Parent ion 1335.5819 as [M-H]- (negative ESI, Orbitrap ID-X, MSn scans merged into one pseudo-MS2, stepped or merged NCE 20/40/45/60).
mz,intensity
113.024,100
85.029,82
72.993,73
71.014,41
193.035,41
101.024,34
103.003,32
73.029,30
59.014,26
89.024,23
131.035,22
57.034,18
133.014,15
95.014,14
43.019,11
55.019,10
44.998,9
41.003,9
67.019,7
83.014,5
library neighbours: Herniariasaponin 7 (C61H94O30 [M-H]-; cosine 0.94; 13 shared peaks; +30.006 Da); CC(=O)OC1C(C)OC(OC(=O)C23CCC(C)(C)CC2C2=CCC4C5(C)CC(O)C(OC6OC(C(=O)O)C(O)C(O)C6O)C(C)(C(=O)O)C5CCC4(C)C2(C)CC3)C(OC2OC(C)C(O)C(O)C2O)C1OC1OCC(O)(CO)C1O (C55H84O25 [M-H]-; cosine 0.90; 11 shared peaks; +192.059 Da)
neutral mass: 1336.5936
formula: C62H96O31
fragments: 113.024 C5H5O3-; 85.029 C4H5O2-; 72.993 C2HO3-
class: Terpene glycosides
groups: carboxylic acid, ester, alcohol, glycoside
smiles: C1(O)C(OC2C(OC(C)=O)C(C)OC(OC(=O)C34CCC(C)(C)CC3C3=CCC5C6(C)CC(O)C(OC7OC(C(=O)O)C(O)C(O)C7O)C(C)(C(=O)O)C6CCC5(C)C3(C)CC4)C2OC2OC(C)C(O)C(OC3OC(CO)C(O)C(O)C3O)C2O)OC(CO)C(O)C1O
name: Herniariasaponin 3
